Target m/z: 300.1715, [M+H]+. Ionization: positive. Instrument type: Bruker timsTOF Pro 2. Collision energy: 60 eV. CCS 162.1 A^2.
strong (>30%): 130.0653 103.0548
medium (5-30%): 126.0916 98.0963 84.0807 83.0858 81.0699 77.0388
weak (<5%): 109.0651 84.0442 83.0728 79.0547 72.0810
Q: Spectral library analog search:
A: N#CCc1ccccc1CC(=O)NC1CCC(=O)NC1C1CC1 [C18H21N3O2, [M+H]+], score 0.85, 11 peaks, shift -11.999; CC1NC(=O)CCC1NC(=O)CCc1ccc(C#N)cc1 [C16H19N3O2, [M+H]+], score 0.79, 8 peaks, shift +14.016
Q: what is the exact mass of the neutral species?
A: 299.1634
Q: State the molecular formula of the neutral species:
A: C17H21N3O2
Q: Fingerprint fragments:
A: 84.0807 = tetrahydropyridinium (piperidine type), 77.0388 = phenyl
Q: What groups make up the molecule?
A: amide, lactam, nitrile, benzene ring
Q: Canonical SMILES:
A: CC1(C)NC(=O)CCC1NC(=O)Cc1ccccc1CC#N
